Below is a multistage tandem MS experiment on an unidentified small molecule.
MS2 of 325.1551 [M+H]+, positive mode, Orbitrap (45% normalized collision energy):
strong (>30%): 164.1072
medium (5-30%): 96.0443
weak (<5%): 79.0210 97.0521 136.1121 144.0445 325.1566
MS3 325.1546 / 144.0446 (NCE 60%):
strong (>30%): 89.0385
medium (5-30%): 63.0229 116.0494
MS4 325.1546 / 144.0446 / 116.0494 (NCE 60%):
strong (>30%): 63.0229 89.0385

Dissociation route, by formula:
C19H21N2O3+, minus C10H15NO2 gives C9H6NO+, minus CO gives C8H6N+
Formula: C19H20N2O3
What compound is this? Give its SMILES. C(=O)(OC1CC2CC3CC(C1)N2CC3=O)c1c[nH]c2ccccc12
Annotated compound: dolasetron
